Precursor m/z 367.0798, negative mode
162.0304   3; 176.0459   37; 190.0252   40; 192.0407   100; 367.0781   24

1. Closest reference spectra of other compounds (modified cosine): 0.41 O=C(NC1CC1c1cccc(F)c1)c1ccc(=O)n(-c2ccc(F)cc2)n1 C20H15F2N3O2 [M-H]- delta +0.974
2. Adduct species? [M-H]-
3. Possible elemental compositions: C16H12N6O5 (+0.4 ppm), C12H17FN2O10 (+1.0 ppm), C11H21ClN6O2S2 (+4.0 ppm); 74 CHNOPSFCl formulas within 5 ppm
4. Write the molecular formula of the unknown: C16H12N6O5
5. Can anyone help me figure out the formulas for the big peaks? 192.0407 C8H6N3O3-, 190.0252 C8H4N3O3-, 176.0459 C8H6N3O2-, 162.0304 C7H4N3O2-
6. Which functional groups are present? nitro; benzene ring; imidazole
7. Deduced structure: O=[N+]([O-])c1ccc2nc(COCc3nc4ccc([N+](=O)[O-])cc4[nH]3)[nH]c2c1
8. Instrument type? Orbitrap ID-X
9. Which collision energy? 30% (normalized)
